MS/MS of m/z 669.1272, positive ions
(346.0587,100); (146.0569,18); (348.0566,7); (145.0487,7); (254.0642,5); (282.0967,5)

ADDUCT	[2M+Na]+
NEUTRAL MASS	323.0688
FORMULA	C12H13N5O4S
PRECURSOR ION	C24H26N10NaO8S2+
SMILES	Cc1cccc([N+](=O)[O-])c1S(=O)(=O)N1CCCn2ncnc21
INSTRUMENT	Bruker timsTOF Pro 2
COLLISION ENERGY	20/40/60 eV combined
CCS	236.9
